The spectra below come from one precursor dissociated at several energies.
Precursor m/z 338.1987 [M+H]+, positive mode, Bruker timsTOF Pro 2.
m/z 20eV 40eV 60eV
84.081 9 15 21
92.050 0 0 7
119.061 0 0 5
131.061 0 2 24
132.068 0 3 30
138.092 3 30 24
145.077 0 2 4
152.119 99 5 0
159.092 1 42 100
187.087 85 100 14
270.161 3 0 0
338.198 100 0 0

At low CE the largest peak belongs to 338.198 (C19H24N5O+); by high CE, 159.092 (C10H11N2+) is largest.
Assign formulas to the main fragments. 187.087 C11H11N2O+; 159.092 C10H11N2+; 152.119 C8H14N3+; 138.092 C8H12NO+; 132.068 C8H8N2+; 131.061 C8H7N2+; 84.081 C5H10N+
Molecular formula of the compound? C19H23N5O
Annotation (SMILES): c1ccnn1CC1CCCN1C(=O)CCCc1nc2ccccc2[nH]1
Identify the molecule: 4-(1H-1,3-benzodiazol-2-yl)-1-{2-[(1H-pyrazol-1-yl)methyl]pyrrolidin-1-yl}butan-1-one
